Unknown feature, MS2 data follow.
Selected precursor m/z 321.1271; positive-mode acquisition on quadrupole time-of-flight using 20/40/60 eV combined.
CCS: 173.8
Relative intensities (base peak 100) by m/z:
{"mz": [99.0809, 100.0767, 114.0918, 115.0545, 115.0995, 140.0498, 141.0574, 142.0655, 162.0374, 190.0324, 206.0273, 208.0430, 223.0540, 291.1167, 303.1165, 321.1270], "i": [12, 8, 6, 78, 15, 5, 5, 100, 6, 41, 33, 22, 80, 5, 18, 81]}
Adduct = [M+H]+
Neutral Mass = 320.1195
Precursor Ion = C16H21N2O3S+
Fragments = 303.1165 C16H19N2O2S+; 223.0540 C10H11N2O2S+; 208.0430 C10H10NO2S+; 206.0273 C10H8NO2S+; 190.0324 C10H8NOS+; 142.0655 C10H8N+; 115.0995 C6H13NO+; 99.0809 C6H11O+
Neutral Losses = H2O (water) to 303.1165
Formula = C16H20N2O3S
Rdbe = 8
Groups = sulfonamide; benzene ring; pyridine
Smiles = Cc1cnc2c(S(=O)(=O)NC3CCOC3(C)C)cccc2c1
Name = N-(2,2-dimethyloxolan-3-yl)-3-methylquinoline-8-sulfonamide
